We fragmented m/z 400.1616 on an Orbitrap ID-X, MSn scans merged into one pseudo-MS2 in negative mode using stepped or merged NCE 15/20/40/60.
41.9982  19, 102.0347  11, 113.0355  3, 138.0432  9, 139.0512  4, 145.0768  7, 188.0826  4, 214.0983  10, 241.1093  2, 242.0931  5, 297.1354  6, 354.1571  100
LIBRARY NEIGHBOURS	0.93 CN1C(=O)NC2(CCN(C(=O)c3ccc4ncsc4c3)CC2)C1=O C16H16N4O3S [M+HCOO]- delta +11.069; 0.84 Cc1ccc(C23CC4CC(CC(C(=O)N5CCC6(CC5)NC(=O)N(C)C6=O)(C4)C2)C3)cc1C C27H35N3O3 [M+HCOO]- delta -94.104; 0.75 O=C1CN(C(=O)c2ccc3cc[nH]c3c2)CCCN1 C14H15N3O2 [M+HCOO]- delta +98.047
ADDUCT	[M+HCOO]-
FORMULA	C18H21N5O3
NEUTRAL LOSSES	CH2O2 (formic acid from the adduct) to 354.1571
SMILES	CN1C(=O)NC2(CCN(C(=O)c3cc(C#N)cc(N(C)C)c3)CC2)C1=O
